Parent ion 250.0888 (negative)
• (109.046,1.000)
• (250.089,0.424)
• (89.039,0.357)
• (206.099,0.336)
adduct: [M-H]-
formula: C13H14FNO3
precursor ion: C13H13FNO3-
rdbe: 7
smiles: Cc1ccc(C(=O)N2CCC(C(=O)O)C2)c(F)c1
instrument: Bruker timsTOF Pro 2
collision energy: stepped 20/40/60 eV
ccs: 173.2
